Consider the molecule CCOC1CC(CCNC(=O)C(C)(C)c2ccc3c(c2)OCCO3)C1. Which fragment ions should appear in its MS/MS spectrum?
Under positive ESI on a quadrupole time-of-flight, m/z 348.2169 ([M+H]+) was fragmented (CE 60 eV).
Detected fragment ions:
Abundant [>30%]: 149.060 [C9H9O2+], 177.092 [C11H13O2+]
Less abundant [5-30%]: 77.039 [C6H5+], 79.055 [C6H7+], 105.070 [C8H9+], 121.065 [C8H9O+], 136.052 [C8H8O2+], 137.060 [C8H9O2+]
Low abundance [<5%]: 81.070 [C6H9+], 91.054 [C7H7+], 93.070 [C7H9+], 103.055 [C8H7+], 105.034 [C7H5O+], 123.045 [C7H7O2+], 133.065 [C9H9O+], 162.068 [C10H10O2+]
